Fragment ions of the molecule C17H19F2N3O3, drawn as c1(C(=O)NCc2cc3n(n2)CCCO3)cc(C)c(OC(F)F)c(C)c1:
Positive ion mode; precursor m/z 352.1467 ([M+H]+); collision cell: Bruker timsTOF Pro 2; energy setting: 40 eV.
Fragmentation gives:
Product m/z	Abundance	Ion
123.0611	54
137.0716	999
149.0604	189
199.0571	431	C10H9F2O2+
